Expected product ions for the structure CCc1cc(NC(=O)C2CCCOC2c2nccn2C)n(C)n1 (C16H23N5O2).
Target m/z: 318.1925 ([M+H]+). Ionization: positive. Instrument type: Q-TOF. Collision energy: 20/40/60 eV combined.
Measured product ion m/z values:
109.0404, 6 / 111.0456, 10 / 121.0770, 9 / 124.0515, 8 / 147.0927, 9 / 152.0828, 27 / 165.0666, 5 / 167.1189, 22 / 190.0984, 6 / 193.0981, 100 / 218.1335, 7 / 318.1929, 56
Collision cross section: 176.2
